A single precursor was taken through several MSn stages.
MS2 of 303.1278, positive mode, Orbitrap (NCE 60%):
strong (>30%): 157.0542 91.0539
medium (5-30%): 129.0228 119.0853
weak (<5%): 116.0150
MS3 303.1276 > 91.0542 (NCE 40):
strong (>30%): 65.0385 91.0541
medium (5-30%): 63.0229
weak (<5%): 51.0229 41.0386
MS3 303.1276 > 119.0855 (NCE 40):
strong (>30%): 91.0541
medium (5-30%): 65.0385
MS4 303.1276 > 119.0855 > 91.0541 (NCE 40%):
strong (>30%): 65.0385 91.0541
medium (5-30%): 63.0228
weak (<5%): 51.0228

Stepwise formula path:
C15H19N4OS+ -(C8H12N4OS)-> C7H7+
C15H19N4OS+ -(C6H8N4OS)-> C9H11+ -(C2H4)-> C7H7+
Precursor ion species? [M+H]+
Based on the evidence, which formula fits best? C15H18N4OS
Q: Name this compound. 2-phenyl-N-{5H,6H,7H-[1,2,4]triazolo[3,4-b][1,3]thiazin-3-yl}butanamide
Structure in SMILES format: n12c(NC(=O)C(CC)c3ccccc3)nnc1SCCC2
